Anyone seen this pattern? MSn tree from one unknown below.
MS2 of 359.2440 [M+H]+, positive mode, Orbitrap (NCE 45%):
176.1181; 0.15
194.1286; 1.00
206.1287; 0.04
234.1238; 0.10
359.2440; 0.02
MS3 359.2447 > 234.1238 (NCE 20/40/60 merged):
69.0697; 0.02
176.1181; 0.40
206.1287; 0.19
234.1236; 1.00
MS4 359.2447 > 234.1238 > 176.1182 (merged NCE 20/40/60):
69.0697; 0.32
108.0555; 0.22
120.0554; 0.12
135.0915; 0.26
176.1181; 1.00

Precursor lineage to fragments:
C20H31N4O2+ -(C8H15N)-> C12H16N3O2+ -(C2H2O2)-> C10H14N3+
{"formula": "C20H30N4O2", "smiles": "Cc1cc(=O)n(CC(=O)NCCC2=CCCCC2)c(N2CCCCC2)n1", "name": "N-[2-(CYCLOHEX-1-EN-1-YL)ETHYL]-2-[4-METHYL-6-OXO-2-(PIPERIDIN-1-YL)-1,6-DIHYDROPYRIMIDIN-1-YL]ACETAMIDE"}
